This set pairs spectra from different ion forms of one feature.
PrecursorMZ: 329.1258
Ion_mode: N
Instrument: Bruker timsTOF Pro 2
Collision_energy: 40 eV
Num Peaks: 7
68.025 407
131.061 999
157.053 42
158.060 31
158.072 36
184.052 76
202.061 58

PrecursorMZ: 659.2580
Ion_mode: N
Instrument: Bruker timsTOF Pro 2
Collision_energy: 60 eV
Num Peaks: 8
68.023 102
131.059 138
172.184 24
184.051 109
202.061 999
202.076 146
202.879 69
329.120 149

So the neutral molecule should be 330.1331 from 329.1258 as [M-H]-, 330.1326 from 659.2580 as [2M-H]-.
1. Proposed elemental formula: C16H18N4O4
2. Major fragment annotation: from the [2M-H]- precursor, 184.051 C10H6N3O-
3. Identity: 2-(4-{2-[(1H-1,2,4-triazol-1-yl)methyl]benzoyl}morpholin-2-yl)acetic acid
4. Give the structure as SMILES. O=C(O)CC1CN(C(=O)c2ccccc2Cn2cncn2)CCO1
